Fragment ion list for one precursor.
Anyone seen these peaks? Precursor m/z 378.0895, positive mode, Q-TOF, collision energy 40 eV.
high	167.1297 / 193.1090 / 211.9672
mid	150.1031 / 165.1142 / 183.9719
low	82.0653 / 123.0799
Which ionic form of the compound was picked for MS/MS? [M+H]+. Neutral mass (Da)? 377.0810. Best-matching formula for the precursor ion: C17H18Cl2N5O+. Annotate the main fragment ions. 211.9672 C9H4Cl2NO+, 193.1090 C9H13N4O+, 183.9719 C8H4Cl2N+, 167.1297 C8H15N4+, 165.1142 C8H13N4+, 150.1031 C8H12N3+, 82.0653 C5H8N+. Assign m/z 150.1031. C8H12N3+. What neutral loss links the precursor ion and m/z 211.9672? C8H14N4. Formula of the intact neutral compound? C17H17Cl2N5O. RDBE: 11. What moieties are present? amide, benzene ring, indole, piperidine, aryl chloride. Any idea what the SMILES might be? Cn1cnnc1C1CCN(C(=O)c2cc3c(Cl)c(Cl)ccc3[nH]2)CC1.
